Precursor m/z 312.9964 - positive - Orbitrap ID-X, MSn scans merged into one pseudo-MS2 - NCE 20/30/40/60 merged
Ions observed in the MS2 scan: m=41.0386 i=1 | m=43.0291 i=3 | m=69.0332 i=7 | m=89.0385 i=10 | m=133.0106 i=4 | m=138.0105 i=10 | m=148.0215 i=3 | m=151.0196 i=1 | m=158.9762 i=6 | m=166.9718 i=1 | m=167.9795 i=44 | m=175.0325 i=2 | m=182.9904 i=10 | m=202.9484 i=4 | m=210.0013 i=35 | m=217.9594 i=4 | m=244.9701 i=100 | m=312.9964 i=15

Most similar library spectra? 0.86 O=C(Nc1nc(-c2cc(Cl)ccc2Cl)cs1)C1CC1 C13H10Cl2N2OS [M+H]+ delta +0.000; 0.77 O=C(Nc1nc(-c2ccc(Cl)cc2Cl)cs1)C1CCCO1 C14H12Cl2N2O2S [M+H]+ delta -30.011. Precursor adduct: [M+H]+. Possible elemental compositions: C13H10Cl2N2OS (+0.1 ppm), C14H7F3OS2 (+0.3 ppm), C6H9ClF3N2O5P (+0.5 ppm), C9ClF3N8 (+1.5 ppm), C11H5F5O3S (+3.7 ppm); 42 CHNOPSFCl formulas within 5 ppm. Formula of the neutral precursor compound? C13H10Cl2N2OS. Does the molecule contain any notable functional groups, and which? amide; benzene ring; thiazole; aryl chloride. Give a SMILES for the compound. O=C(Nc1nc(-c2ccc(Cl)c(Cl)c2)cs1)C1CC1. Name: N-[4-(3,4-dichlorophenyl)-1,3-thiazol-2-yl]cyclopropanecarboxamide.
